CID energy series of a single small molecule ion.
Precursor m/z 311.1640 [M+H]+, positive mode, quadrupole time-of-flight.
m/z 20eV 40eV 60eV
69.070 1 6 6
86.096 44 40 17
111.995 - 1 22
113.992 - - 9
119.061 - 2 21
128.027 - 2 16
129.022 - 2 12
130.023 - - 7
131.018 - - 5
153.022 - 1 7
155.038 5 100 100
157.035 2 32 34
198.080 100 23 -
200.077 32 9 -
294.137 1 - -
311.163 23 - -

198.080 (C9H13ClN3+) is most intense at low collision energy but is overtaken by 155.038 (C7H8ClN2+) at high collision energy.
1. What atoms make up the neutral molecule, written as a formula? C15H23ClN4O
2. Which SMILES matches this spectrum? CCC(C)C(N)C(=O)N1CCN(c2ncccc2Cl)CC1
3. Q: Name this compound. (2S,3S)-2-amino-1-[4-(3-chloropyridin-2-yl)piperazin-1-yl]-3-methylpentan-1-one
